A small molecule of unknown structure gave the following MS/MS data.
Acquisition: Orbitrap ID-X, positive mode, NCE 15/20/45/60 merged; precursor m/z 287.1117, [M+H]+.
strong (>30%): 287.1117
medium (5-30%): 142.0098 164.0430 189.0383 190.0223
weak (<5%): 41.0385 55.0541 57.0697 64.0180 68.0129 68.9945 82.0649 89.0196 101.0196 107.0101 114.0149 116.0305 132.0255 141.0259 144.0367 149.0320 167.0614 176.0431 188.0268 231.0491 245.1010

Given [M+H]+, one obtains M = 287.1117 - 1.0073 = 286.1044 Da.
For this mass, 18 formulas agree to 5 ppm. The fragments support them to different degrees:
C7H19FN6OS2 -0.5 ppm, 69%
C12H13F3N4O +1.0 ppm, 98%
C14H17ClF2N2 -1.4 ppm, 65%
C10H10N10O +1.8 ppm, 62%
C10H18N6S2 +3.4 ppm, 65%
Anyone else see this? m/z 68.9945 fits CF3+ from C12H13F3N4O but nothing from C7H19FN6OS2.
The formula C12H13F3N4O best accounts for the observed fragments, at +1.0 ppm and RDBE 7.
Fragment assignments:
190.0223 C6H3F3N3O+, loss of C6H11N
189.0383 C6H4F3N4+, loss of C6H10O
164.0430 C5H5F3N3+, loss of C7H9NO
144.0367 C5H4F2N3+, loss of C7H10FNO
57.0697 C4H9+, loss of C8H5F3N4O; butyl cation
Parts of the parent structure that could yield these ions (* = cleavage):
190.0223 *C(=O)N(*)c1ccc(C(F)(F)F)nn1
164.0430 *N(*)c1ccc(C(F)(F)F)nn1
57.0697 *C(C)CC
These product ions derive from CCC(C)C1=NN(c2ccc(C(F)(F)F)nn2)C(=O)C1, molecular formula C12H13F3N4O.
